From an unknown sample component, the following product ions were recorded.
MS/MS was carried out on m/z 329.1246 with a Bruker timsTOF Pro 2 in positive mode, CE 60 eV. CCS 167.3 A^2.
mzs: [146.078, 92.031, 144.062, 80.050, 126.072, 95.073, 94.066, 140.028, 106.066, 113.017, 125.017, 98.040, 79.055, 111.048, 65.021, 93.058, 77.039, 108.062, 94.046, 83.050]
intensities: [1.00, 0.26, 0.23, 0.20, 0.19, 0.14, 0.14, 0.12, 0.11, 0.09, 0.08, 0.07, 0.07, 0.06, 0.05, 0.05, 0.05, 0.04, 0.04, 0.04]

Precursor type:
[M+H]+
Ion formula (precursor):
C14H19F2N4OS+
MS2 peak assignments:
146.078 C7H10F2N+, 126.072 C7H9FN+, 92.031 C3H4F2N+
Predicted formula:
C14H18F2N4OS
functional_groups:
tertiary amine, piperidine, thiazole
Candidate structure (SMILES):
Cc1csc(-c2noc(CC3CCN(CC(F)F)CC3)n2)n1
Molecule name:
1-(2,2-difluoroethyl)-4-{[3-(4-methyl-1,3-thiazol-2-yl)-1,2,4-oxadiazol-5-yl]methyl}piperidine
